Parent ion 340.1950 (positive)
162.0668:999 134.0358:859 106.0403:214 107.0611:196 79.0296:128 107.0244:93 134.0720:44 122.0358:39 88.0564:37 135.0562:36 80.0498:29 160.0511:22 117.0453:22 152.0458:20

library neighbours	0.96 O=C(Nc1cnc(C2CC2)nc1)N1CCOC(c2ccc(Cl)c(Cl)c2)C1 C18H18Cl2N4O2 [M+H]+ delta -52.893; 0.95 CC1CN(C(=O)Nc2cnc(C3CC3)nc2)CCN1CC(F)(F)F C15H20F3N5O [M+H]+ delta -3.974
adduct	[M+H]+
formula	C16H23F2N5O
precursor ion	C16H24F2N5O+
fragments	162.0668 C8H8N3O+; 134.0358 C6H4N3O+; 107.0244 C5H3N2O+; 106.0403 C5H4N3+; 79.0296 C4H3N2+
rdbe	7
smiles	N1(C(=O)Nc2cnc(C3CC3)nc2)CCN(CC(F)F)C(CC)C1
instrument	Bruker timsTOF Pro 2
collision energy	60 eV
ccs	188.4
